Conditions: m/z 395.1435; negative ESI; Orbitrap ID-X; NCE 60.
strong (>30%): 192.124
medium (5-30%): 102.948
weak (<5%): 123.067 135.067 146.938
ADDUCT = [M-H]-
FORMULA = C17H19F3N6O2
SMILES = CN1CCN(c2cc(NC(=O)Nc3ccc(OC(F)(F)F)cc3)ncn2)CC1
